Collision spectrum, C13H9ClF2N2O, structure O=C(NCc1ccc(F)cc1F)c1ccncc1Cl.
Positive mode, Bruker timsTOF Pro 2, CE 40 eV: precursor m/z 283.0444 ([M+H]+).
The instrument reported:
strong (>30%): 114.011 [C5H5ClN+] 127.036 [C7H5F2+]
medium (5-30%): 78.034 [C5H4N+] 113.003 130.006 142.047 [C7H6F2N+]
weak (<5%): 157.017 [C6H6ClN2O+] 203.054
